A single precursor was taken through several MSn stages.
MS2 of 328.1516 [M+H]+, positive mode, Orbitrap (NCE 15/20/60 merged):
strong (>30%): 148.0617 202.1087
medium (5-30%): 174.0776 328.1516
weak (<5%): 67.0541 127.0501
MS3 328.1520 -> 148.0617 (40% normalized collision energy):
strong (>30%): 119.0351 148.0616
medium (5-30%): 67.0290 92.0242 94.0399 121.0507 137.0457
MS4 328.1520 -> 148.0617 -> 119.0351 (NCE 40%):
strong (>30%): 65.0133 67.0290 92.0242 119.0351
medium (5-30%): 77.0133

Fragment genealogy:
C15H18N7O2+ -(C9H12N2O2)-> C6H6N5+ -(CH3N)-> C5H3N4+
- Which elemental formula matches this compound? C15H17N7O2
- Proposed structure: C1CC(Oc2ncc(OC)cn2)CCN1c1ncnc2nc[nH]c12
